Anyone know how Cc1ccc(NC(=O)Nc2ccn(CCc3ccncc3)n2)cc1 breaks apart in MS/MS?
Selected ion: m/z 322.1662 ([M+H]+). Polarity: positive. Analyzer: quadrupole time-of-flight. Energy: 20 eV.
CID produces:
106.066 100 C7H8N+
108.081 13 C7H10N+
217.109 41 C11H13N4O+
